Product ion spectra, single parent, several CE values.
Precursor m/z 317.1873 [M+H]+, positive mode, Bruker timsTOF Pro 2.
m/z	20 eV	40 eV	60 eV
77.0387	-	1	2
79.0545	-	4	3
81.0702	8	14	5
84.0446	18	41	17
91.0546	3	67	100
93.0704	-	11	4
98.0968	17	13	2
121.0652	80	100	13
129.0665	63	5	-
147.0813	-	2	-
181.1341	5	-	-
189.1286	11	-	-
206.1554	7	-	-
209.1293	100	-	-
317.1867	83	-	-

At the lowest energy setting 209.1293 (C11H17N2O2+) is the base peak; at the highest, 91.0546 (C7H7+) is.
Fragments	209.1293 C11H17N2O2+; 189.1286 C13H17O+; 129.0665 C5H9N2O2+; 121.0652 C8H9O+; 98.0968 C6H12N+; 93.0704 C7H9+; 91.0546 C7H7+; 84.0446 C4H6NO+
Formula	C18H24N2O3
Smiles	COc1ccccc1C1(CNC(=O)C2CCC(=O)N2)CCCC1
